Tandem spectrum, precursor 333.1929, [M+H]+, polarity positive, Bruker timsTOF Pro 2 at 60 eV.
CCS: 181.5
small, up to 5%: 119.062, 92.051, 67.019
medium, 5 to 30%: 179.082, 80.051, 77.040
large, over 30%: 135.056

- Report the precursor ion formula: C17H25N4O3+
- Annotate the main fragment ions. 179.082 C9H11N2O2+, 135.056 C7H7N2O+, 80.051 C5H6N+
- Fragment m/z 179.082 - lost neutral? C8H14N2O
- Molecular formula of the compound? C17H24N4O3
- Which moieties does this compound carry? amide; nitrile; pyrazole
- Any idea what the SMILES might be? CC1Cc2c(C(=O)N(CCC#N)C3CCOCC3)n[nH]c2C(C)O1
- Putative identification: rac-(5R,7S)-N-(2-cyanoethyl)-5,7-dimethyl-N-(oxan-4-yl)-1H,4H,5H,7H-pyrano[3,4-c]pyrazole-3-carboxamide
